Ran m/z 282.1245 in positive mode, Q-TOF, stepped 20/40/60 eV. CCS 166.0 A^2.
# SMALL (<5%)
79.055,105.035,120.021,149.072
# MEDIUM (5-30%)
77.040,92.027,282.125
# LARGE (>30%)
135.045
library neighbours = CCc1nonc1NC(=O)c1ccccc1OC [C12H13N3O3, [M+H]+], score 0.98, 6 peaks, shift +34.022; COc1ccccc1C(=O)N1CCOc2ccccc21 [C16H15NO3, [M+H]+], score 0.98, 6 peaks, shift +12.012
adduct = [M+H]+
formula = C16H15N3O2
groups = methoxy, benzene ring, pyridine
smiles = CCc1cccnc1-c1noc(-c2ccccc2OC)n1
